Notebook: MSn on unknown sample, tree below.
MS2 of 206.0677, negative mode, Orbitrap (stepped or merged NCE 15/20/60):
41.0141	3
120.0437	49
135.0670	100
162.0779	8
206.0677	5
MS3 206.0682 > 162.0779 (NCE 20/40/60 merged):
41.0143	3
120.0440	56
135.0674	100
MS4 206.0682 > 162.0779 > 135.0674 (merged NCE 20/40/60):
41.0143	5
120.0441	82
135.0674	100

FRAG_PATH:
C8H8N5O2- -(CO2)-> C7H8N5- -(CHN)-> C6H7N4-
{"adduct": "[M-H]-", "formula": "C8H9N5O2", "smiles": "Cc1nn(C)c(-n2cncn2)c1C(=O)O"}
